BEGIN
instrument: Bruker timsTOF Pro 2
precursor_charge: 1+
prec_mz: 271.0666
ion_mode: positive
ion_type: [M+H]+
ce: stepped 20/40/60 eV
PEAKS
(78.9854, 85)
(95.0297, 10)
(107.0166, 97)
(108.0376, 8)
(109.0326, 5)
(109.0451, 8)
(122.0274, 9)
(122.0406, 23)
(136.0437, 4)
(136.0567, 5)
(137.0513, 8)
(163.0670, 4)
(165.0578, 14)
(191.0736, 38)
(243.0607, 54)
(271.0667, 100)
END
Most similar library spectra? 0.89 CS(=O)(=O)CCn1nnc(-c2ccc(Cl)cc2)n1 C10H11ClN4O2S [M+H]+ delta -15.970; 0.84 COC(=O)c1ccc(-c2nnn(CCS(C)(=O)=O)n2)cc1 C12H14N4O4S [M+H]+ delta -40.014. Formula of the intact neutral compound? C10H11FN4O2S. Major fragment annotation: 191.0736 C9H8FN4+, 107.0166 C3H7O2S+, 78.9854 CH3O2S+. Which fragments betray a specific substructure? 109.0451 = fluorobenzyl. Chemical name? 5-(3-fluorophenyl)-2-(2-methanesulfonylethyl)-2H-1,2,3,4-tetrazole. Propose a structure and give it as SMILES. c1cc(F)cc(-c2nnn(CCS(C)(=O)=O)n2)c1.
